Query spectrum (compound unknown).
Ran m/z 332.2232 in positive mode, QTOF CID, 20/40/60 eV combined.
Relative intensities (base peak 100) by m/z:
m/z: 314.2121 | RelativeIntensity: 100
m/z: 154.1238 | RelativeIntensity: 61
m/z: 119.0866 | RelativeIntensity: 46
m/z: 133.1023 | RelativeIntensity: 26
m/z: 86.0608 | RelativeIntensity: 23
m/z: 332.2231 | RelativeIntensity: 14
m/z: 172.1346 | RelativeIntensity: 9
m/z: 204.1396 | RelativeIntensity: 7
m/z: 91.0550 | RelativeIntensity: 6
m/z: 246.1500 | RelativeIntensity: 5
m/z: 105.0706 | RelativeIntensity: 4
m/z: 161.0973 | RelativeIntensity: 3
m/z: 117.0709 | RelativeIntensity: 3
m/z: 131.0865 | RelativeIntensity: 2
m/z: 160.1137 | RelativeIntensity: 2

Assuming [M+H]+, what neutral mass results? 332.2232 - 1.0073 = 331.2159 Da.
13 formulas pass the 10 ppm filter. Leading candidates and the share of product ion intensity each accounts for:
C20H29NO3 +3.6 ppm, 100%
C15H30ClN5O +6.1 ppm, 64%
C14H30N5O2P +6.7 ppm, 94%
C13H26FN7O2 +8.2 ppm, 94%
Final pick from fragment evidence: C20H29NO3, at +3.6 ppm, RDBE 7.
Product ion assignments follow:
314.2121 C20H28NO2+, loss of water (H2O)
246.1500 C15H20NO2+, loss of C5H10O
204.1396 C13H18NO+, loss of C7H12O2
172.1346 C9H18NO2+, loss of C11H12O
154.1238 C9H16NO+, loss of C11H14O2
133.1023 C10H13+, loss of C10H17NO3
119.0866 C9H11+, loss of C11H19NO3
91.0550 C7H7+, loss of C13H23NO3; benzyl/tropylium
86.0608 C4H8NO+, loss of C16H22O2
Substructures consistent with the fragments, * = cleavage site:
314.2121 *C1CCCC1C1COCCN1C(=O)CCc1cc(C)cc(C)c1
246.1500 *C1COCCN1C(=O)CCc1cc(C)cc(C)c1
204.1396 *CCN(*)C(=O)CCc1cc(C)cc(C)c1
172.1346 *N1CCOCC1C1CCCC1O
Structure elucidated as Cc1cc(C)cc(CCC(=O)N2CCOCC2C2CCCC2O)c1; its formula is C20H29NO3.
Stereoisomers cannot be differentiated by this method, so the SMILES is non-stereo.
